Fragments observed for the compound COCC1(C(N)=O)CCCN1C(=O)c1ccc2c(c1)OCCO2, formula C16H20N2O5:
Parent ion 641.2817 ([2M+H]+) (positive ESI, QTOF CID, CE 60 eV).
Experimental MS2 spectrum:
              Peak           Peak m/z  RelativeIntensity
--------------------------------------------------------
                 1           289.1180                  5
                 2           276.1266                 31
                 3           163.0395                100
Collision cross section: 248.1
